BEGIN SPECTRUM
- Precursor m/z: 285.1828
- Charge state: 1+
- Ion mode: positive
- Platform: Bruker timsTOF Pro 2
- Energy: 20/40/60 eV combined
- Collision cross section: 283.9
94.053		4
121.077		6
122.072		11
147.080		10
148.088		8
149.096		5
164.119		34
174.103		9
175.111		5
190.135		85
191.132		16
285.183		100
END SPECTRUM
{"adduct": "[M+H]+", "neutral_mass": "284.1749", "precursor_ion": "C15H21N6+", "fragments": "190.135 C11H16N3+; 175.111 C10H13N3+; 174.103 C10H12N3+; 164.119 C9H14N3+; 148.088 C8H10N3+; 147.080 C8H9N3+; 122.072 C6H8N3+; 121.077 C7H9N2+", "formula": "C15H20N6", "rdbe": "9", "groups": "aniline nitrogen, piperazine, pyrimidine", "smiles": "c1nnccc1N1CCN(c2nc(C)cc(CC)n2)CC1"}
